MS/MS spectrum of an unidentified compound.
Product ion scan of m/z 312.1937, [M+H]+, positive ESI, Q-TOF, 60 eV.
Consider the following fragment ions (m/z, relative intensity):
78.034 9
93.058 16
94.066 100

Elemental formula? C16H21N7. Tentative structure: Cc1nc2cncc(N3CCN(Cc4ccn(C)c4)CC3)n2n1.
